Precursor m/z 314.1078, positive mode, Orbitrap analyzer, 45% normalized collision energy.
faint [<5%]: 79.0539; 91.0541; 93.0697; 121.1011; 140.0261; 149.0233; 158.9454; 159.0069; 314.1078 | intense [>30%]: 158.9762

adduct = [M+H]+
formula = C16H21Cl2NO
rdbe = 6
smiles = O=C(CCC1CCCCC1)NCc1ccc(Cl)c(Cl)c1
